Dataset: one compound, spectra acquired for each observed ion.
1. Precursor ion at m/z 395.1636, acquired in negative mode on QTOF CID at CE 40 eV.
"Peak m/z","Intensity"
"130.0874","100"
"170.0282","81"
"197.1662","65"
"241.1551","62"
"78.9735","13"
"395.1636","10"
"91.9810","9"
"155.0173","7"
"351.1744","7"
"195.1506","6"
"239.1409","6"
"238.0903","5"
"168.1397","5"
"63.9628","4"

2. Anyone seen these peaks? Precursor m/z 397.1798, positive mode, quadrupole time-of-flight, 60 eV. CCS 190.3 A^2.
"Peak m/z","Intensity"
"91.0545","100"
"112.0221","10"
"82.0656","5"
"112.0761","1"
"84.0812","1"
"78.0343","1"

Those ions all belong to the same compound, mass 396.1709 from 395.1636 as [M-H]-, 396.1725 from 397.1798 as [M+H]+.
Question: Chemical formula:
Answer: C19H28N2O5S
Question: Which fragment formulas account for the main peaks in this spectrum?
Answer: from the [M-H]- precursor, 241.1551 C12H21N2O3-; 197.1662 C11H21N2O-; 170.0282 C7H8NO2S-; 130.0874 C6H12NO2-; 78.9735 HNO2S-
Question: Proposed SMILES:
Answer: C1CC(C(=O)NC(C(=O)O)C(C)CC)CCN1S(=O)(=O)Cc1ccccc1
